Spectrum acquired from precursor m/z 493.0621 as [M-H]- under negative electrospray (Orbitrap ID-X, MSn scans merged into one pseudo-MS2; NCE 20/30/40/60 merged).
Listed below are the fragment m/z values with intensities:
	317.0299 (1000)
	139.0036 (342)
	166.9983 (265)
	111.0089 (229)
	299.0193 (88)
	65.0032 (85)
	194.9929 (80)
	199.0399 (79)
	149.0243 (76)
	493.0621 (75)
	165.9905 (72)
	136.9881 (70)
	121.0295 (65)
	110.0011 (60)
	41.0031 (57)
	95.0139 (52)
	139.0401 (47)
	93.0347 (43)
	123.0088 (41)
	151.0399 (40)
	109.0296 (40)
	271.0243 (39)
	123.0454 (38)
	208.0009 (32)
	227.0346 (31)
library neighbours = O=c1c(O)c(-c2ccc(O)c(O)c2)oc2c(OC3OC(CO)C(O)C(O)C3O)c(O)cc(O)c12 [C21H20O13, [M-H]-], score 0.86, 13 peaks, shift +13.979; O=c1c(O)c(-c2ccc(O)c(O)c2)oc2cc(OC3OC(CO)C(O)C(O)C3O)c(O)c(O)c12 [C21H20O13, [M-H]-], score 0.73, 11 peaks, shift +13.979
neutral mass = 494.0697
formula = C21H18O14
fragments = 317.0299 C15H9O8-; 299.0193 C15H7O7-; 149.0243 C8H5O3-; 139.0036 C6H3O4-; 136.9881 C6HO4-; 111.0089 C5H3O3-; 110.0011 C5H2O3-; 65.0032 C4HO-
neutral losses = C6H8O6 (an anhydro-hexuronic acid) to 317.0299
rdbe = 13
class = Phenylpropanoids and polyketides > Flavonoids
groups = carboxylic acid, phenol, alcohol, glycoside, benzene ring
smiles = O=C(O)C1OC(Oc2c(O)cc(O)c3c(=O)c(O)c(-c4ccc(O)c(O)c4)oc23)C(O)C(O)C1O
name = Hibifolin
main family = Malvaceae
